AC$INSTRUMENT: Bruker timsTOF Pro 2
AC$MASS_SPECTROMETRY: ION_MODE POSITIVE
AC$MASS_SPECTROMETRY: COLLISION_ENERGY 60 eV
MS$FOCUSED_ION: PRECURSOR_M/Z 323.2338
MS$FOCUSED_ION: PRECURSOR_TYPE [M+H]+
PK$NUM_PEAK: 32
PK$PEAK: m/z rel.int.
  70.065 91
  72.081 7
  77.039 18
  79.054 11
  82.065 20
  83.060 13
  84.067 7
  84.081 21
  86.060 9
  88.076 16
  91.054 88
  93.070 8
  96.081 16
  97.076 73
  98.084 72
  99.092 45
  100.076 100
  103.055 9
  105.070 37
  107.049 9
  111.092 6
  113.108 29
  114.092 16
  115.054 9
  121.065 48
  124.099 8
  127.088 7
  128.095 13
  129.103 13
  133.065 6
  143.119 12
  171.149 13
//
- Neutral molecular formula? C18H30N2O3
- Which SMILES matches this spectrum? CC(C)c1ccccc1OCC(O)CN1CCN(CCO)CC1
- Proper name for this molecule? 1-[4-(2-hydroxyethyl)piperazin-1-yl]-3-[2-(propan-2-yl)phenoxy]propan-2-ol
